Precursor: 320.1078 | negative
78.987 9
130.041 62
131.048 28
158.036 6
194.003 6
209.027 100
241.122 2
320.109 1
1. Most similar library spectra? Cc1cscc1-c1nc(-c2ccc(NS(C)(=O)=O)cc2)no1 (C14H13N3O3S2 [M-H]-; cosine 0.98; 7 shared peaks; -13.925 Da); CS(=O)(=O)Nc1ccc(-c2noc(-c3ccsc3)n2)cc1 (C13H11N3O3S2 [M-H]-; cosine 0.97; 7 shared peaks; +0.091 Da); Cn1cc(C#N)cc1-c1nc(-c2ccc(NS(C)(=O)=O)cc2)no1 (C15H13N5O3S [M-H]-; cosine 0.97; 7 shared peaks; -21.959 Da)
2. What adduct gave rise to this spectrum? [M-H]-
3. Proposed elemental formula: C15H19N3O3S
4. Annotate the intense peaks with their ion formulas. 194.003 C7H4N3O2S-; 158.036 C8H4N3O-; 130.041 C7H4N3-; 78.987 CH3O2S-
5. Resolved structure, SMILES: CS(=O)(=O)Nc1ccc(-c2noc(CC3CCCC3)n2)cc1
6. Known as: N-{4-[5-(cyclopentylmethyl)-1,2,4-oxadiazol-3-yl]phenyl}methanesulfonamide
7. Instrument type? Bruker timsTOF Pro 2
8. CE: 40 eV
9. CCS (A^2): 187.5
